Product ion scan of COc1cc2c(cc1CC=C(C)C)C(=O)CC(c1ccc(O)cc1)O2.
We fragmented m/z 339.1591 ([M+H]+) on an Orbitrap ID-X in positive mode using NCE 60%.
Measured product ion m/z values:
strong (>30%): 69.070 91.054 119.049 147.044 151.039 219.102
medium (5-30%): 95.049 107.049 116.062 123.044 131.085 161.060 177.055
weak (<5%): 65.038 176.084 210.069
